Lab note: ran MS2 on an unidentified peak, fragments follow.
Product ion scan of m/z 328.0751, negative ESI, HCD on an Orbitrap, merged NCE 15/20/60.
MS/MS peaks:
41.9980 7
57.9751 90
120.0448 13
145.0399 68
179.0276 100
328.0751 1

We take [M-H]-, so the intact neutral weighs 328.0751 + 1.0073 = 329.0824 Da.
There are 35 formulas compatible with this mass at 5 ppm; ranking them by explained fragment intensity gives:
C10H16N7O2PS 0.0 ppm, 100%
C11H16ClN7OS -0.5 ppm, 100%
C9H12FN9O2S +1.5 ppm, 100%
C16H15N3O3S -3.1 ppm, 100%
Result: C16H15N3O3S (-3.1 ppm, RDBE 11). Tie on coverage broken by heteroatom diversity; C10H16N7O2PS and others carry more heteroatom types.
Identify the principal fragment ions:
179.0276 C8H7N2OS-, loss of C8H7NO2
145.0399 C8H5N2O-, loss of C8H9NO2S
120.0448 C7H6NO-, loss of C9H8N2O2S
57.9751 CNS-, loss of C15H14N2O3
41.9980 CNO-, loss of C15H14N2O2S; cyanate
Proposed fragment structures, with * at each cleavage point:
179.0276 *NC(=S)NC(=O)c1ccccc1
120.0448 *NC(=O)c1ccccc1
So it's COc1cccc(NC(=O)NC(=S)NC(=O)c2ccccc2)c1, which fits C16H15N3O3S.
